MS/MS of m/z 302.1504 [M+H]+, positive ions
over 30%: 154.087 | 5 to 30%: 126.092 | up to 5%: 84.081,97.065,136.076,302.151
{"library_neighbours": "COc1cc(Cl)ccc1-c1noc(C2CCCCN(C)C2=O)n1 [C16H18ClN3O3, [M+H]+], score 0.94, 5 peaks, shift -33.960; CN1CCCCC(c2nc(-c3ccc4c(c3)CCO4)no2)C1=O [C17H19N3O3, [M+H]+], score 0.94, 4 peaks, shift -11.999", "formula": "C16H19N3O3", "fragments": "126.092 C7H12NO+; 84.081 C5H10N+", "smiles": "COc1ccccc1-c1noc(C2CCCCN(C)C2=O)n1", "instrument": "Bruker timsTOF Pro 2", "collision_energy": "20 eV", "ccs": "166.8"}
